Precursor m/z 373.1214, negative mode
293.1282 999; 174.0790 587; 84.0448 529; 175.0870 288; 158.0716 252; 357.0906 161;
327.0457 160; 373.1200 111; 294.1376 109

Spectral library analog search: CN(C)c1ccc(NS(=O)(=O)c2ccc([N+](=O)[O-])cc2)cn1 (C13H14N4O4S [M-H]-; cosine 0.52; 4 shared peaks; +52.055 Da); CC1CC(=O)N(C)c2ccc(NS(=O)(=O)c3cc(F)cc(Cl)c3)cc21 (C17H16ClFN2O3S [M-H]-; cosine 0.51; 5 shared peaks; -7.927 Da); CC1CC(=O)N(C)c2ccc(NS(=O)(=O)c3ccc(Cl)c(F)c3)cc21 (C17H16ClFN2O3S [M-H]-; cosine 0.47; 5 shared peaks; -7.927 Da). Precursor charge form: [M-H]-. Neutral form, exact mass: 374.1300. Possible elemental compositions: C14H22F4N2O3S (-0.1 ppm), C17H21F3N2O2S (+2.9 ppm), C19H22N2O4S (-3.6 ppm), C19H19F5O2 (-4.9 ppm); 55 CHNOPSFCl formulas within 5 ppm. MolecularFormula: C19H22N2O4S. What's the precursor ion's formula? C19H21N2O4S-. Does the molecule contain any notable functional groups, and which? lactam, methoxy, aniline nitrogen, sulfonamide, benzene ring. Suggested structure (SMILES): COc1cc(C)c(C)cc1S(=O)(=O)Nc1ccc(N2CCCC2=O)cc1. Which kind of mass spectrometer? Orbitrap ID-X. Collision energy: 60% (normalized).
